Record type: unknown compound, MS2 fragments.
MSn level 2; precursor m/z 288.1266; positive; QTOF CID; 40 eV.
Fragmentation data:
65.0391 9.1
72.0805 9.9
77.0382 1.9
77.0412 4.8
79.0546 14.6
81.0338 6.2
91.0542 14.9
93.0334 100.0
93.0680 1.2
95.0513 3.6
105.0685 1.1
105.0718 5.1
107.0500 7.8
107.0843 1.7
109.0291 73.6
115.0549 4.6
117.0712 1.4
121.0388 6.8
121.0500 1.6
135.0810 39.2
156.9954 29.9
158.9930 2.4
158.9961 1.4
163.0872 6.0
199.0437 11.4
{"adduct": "[M+H]+", "formula": "C13H21NO4S", "smiles": "CCCOc1ccc(S(=O)(=O)NC(CC)CO)cc1"}
